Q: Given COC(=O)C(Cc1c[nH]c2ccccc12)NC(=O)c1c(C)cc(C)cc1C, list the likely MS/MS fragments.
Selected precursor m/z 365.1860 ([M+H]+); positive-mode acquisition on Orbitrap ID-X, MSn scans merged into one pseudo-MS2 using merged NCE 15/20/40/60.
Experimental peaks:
intense (30-100%) | 91.054	119.085 [C9H11+]	147.080 [C10H11O+]
moderate (5-30%) | 65.039	77.039 [C6H5+]	103.054 [C8H7+]	104.062 [C8H8+]	117.070 [C9H9+]
faint (0-5%) | 41.039 [C3H5+]	78.046	79.054	93.070	95.049	115.054 [C9H7+]	137.096
